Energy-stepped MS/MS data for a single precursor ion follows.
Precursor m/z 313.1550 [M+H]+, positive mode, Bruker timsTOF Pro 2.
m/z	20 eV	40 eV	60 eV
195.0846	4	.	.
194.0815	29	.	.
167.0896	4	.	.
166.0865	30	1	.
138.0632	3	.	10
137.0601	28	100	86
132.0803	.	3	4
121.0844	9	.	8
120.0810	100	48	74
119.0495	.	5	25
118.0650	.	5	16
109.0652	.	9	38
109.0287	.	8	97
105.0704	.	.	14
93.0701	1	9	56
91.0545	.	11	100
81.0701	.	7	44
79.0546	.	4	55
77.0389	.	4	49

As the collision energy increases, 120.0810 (C8H10N+) gives way to 91.0545 (C7H7+) as the dominant ion.
What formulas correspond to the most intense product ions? 194.0815 C10H12NO3+, 166.0865 C9H12NO2+, 137.0601 C8H9O2+, 120.0810 C8H10N+, 119.0495 C8H7O+, 118.0650 C8H8N+, 109.0652 C7H9O+, 109.0287 C6H5O2+. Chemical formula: C18H20N2O3. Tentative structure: CC(C)c1ccoc1C(=O)NCC(=O)N1Cc2ccccc2C1.
